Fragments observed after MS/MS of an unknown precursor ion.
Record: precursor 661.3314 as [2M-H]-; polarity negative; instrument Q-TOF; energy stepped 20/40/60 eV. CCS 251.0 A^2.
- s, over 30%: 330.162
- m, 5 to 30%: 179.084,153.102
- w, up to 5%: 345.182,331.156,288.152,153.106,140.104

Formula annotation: C18H22FN3O2
Give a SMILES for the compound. CC(C)Cn1[nH]c(CC(=O)N2CCc3ccc(F)cc3C2)cc1=O
